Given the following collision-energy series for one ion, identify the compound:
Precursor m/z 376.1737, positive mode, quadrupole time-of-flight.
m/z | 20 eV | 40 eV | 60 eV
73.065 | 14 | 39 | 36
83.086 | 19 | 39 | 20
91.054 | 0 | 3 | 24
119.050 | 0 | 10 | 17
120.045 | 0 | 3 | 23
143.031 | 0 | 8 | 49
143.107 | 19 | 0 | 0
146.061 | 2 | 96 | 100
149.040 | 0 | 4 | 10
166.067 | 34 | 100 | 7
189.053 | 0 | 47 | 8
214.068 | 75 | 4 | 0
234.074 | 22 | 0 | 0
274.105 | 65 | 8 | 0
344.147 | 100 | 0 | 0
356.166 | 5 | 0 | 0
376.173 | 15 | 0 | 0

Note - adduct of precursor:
[M+H]+
What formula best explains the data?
C18H24F3NO4
Structure, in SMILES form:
COC(=O)C(C)(C)C(C)(C)NC(=O)C(C)Oc1ccccc1C(F)(F)F
